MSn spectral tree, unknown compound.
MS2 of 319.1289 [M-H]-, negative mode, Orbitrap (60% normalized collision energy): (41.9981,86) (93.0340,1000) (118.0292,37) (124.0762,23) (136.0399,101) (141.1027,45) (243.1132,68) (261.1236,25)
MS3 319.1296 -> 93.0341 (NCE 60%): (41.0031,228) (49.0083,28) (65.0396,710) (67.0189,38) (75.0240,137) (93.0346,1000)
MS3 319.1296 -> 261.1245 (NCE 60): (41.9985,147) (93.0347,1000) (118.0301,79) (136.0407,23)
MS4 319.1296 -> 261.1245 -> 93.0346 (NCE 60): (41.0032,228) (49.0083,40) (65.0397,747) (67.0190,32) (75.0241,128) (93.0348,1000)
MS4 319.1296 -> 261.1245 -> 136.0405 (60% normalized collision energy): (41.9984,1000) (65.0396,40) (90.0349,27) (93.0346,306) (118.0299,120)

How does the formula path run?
C16H19N2O5- -(C10H14N2O4)-> C6H5O-
C16H19N2O5- -(C2H2O2)-> C14H17N2O3- -(C8H12N2O2)-> C6H5O-
C16H19N2O5- -(C2H2O2)-> C14H17N2O3- -(C7H11NO)-> C7H6NO2-
What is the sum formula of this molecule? C16H20N2O5
2D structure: NC(=O)C1CCCC(NC(=O)c2ccc(OCC(=O)O)cc2)C1
